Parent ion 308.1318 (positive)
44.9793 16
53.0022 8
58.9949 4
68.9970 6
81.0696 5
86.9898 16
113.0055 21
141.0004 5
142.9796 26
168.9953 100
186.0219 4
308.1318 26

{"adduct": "[M+H]+", "formula": "C16H21NO3S", "precursor_ion": "C16H22NO3S+", "smiles": "CC1CC2CCCCC2N1C(=O)c1scc2c1OCCO2", "instrument": "Orbitrap ID-X, MSn scans merged into one pseudo-MS2", "collision_energy": "NCE 20/40/45/60 merged"}
